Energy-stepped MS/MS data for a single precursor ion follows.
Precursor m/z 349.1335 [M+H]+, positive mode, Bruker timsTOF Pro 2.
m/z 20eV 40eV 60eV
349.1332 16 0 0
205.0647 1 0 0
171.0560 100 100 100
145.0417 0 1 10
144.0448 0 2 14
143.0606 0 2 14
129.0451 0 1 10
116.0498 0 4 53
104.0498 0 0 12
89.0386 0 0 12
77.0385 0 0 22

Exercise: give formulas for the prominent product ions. 171.0560 C10H7N2O+; 145.0417 C5H9N2OS+; 143.0606 C9H7N2+; 77.0385 C6H5+
Give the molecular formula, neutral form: C16H20N4O3S
What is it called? N-[1-(1-phenyl-1H-pyrazole-4-carbonyl)piperidin-4-yl]methanesulfonamide
Annotation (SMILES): CS(=O)(=O)NC1CCN(C(=O)c2cnn(-c3ccccc3)c2)CC1
